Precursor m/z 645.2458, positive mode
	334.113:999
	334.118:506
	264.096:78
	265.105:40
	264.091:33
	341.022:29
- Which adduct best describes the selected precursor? [2M+Na]+
- Which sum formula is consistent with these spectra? C17H17N3O3
- Which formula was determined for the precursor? C34H34N6NaO6+
- In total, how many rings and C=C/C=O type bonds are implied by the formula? 11
- Instrument: Bruker timsTOF Pro 2
- Energy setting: 40 eV
